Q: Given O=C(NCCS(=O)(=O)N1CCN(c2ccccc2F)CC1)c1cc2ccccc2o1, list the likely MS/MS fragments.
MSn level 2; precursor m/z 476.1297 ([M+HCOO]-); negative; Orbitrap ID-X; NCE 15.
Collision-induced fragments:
44.9976 : 8,
243.0597 : 27,
430.1231 : 100
